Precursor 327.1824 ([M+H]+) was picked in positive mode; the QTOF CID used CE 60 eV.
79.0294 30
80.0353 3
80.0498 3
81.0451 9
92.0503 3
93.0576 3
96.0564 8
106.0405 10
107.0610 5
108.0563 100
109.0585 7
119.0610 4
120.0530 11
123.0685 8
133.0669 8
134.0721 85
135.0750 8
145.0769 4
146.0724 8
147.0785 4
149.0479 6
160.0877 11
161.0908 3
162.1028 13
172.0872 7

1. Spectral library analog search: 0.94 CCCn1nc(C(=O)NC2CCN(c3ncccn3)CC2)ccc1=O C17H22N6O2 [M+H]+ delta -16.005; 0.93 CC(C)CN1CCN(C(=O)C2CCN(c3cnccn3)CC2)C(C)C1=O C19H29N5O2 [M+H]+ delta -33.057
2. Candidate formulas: C15H23FN4O3 (-0.9 ppm), C18H22N4O2 (+2.6 ppm), C13H23ClN8 (+5.2 ppm), C17H26O6 (+6.7 ppm); 33 CHNOPSFCl formulas within 10 ppm
3. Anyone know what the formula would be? C18H22N4O2
4. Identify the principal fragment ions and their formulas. 162.1028 C9H12N3+; 160.0877 C9H10N3+; 146.0724 C8H8N3+; 134.0721 C7H8N3+; 108.0563 C5H6N3+; 106.0405 C5H4N3+; 81.0451 C4H5N2+; 79.0294 C4H3N2+
5. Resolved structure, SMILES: COc1ccccc1N(C)C(=O)C1CCN(c2ncccn2)CC1
